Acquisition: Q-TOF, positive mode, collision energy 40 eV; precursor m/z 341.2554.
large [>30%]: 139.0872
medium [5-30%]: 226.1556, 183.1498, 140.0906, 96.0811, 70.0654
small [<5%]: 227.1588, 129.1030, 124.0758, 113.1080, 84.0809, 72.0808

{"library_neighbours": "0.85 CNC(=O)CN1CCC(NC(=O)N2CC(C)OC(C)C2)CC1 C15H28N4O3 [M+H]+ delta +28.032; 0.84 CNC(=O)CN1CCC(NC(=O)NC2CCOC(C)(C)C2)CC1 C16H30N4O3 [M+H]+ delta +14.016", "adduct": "[M+H]+", "neutral_mass": "340.2474", "formula": "C17H32N4O3", "smiles": "CCCNC(=O)CN1CCC(NC(=O)NC2CCOC(C)C2)CC1", "name": "2-(4-{[(2-methyloxan-4-yl)carbamoyl]amino}piperidin-1-yl)-N-propylacetamide"}
